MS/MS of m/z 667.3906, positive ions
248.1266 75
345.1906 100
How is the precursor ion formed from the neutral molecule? [2M+Na]+. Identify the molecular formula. C16H26N4O3. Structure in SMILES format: Cn1cnnc1CC1(O)CCCN(C(=O)COC2CCCC2)C1. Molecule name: 2-(cyclopentyloxy)-1-{3-hydroxy-3-[(4-methyl-4H-1,2,4-triazol-3-yl)methyl]piperidin-1-yl}ethan-1-one. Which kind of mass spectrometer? Bruker timsTOF Pro 2. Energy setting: 60 eV. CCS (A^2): 251.8.
